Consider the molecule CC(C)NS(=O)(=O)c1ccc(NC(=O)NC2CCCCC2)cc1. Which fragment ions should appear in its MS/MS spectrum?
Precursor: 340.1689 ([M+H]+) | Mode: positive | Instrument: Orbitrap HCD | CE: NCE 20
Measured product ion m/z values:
mz,intensity,formula
340.168,999,C16H26N3O3S+
281.096,184,C13H17N2O3S+
156.011,165,C6H6NO2S+
199.017,80,C7H7N2O3S+
258.091,74,C10H16N3O3S+
216.044,59,C7H10N3O3S+
298.122,42,C13H20N3O3S+
215.085,33,C9H15N2O2S+
